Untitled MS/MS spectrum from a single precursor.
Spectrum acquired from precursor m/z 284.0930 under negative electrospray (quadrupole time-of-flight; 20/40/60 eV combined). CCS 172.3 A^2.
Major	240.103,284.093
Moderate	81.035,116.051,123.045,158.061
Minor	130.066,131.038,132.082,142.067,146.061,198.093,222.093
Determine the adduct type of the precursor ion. [M-H]-. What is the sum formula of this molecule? C16H15NO4. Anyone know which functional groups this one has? carboxylic acid, amide, benzene ring, furan. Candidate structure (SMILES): Cc1ccc(C(=O)N2CC(CC(=O)O)c3ccccc32)o1.
